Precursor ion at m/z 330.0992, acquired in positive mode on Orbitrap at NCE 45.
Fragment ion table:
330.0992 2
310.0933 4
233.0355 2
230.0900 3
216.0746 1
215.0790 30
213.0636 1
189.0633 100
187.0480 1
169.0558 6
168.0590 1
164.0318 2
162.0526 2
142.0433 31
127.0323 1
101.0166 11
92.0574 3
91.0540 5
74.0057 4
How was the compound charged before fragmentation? [M+H]+. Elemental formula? C13H14F3N5S. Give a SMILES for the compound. n1c(C)nsc1N1CCN(c2ccc(C(F)(F)F)cn2)CC1. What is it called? 1-(3-methyl-1,2,4-thiadiazol-5-yl)-4-[5-(trifluoromethyl)pyridin-2-yl]piperazine.
